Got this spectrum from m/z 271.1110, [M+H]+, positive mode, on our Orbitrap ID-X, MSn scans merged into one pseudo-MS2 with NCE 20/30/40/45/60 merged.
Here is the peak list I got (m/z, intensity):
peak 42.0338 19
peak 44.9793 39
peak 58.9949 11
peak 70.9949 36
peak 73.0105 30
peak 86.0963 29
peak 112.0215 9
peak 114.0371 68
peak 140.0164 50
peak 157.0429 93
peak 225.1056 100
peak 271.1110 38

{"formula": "C12H18N2O3S", "fragments": "225.1056 C11H17N2OS+, 157.0429 C6H9N2OS+, 140.0164 C6H6NOS+, 114.0371 C5H8NS+, 86.0963 C5H12N+", "neutral_losses": "CH2O2 (formic acid (or H2O + CO)) to 225.1056", "smiles": "Cc1nc(C)c(C(=O)NC(C)(C(=O)O)C(C)C)s1"}
